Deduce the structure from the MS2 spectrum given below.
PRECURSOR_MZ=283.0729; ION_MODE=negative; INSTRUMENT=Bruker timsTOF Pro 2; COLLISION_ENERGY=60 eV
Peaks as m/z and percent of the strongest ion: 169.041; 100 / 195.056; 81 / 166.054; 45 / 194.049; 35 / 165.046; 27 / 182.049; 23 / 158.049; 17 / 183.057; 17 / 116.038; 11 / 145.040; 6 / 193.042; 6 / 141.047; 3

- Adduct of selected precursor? [M-H]-
- Molecular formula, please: C15H12N2O4
- Proposed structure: COC(=O)c1ccc(Cc2nc3ccccc3c(=O)[nH]2)o1
